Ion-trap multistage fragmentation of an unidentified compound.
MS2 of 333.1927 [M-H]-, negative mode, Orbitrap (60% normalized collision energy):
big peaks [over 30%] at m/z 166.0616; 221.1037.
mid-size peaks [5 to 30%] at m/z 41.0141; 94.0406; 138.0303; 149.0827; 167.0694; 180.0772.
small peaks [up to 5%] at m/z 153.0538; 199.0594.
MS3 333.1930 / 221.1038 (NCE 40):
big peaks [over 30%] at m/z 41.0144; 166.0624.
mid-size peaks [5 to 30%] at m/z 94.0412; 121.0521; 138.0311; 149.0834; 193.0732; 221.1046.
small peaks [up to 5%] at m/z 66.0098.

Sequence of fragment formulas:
C17H25N4O3-, minus C7H12O gives C10H13N4O2-
Formula: C17H26N4O3
Smiles: n1c(C(=O)OCC)n[nH]c1C1CCN(C(=O)C(C)(C=C)CC)CC1
Name: ethyl 3-[1-(2-ethyl-2-methylbut-3-enoyl)piperidin-4-yl]-1H-1,2,4-triazole-5-carboxylate
